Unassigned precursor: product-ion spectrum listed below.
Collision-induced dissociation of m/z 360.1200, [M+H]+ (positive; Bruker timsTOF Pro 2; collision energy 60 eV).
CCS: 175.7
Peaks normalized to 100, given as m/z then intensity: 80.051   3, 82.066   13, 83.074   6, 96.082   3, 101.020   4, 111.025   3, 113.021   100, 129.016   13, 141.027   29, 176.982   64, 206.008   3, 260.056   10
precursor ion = C15H20F2N3O3S+
fragments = 260.056 C11H12F2NO2S+, 176.982 C6H3F2O2S+, 113.021 C6H3F2+, 83.074 C5H9N+, 82.066 C5H8N+
formula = C15H19F2N3O3S
rdbe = 7
name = 1-[1-(2,5-difluorobenzenesulfonyl)piperidin-3-yl]piperazin-2-one
smiles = O=C1CNCCN1C1CCCN(S(=O)(=O)c2cc(F)ccc2F)C1
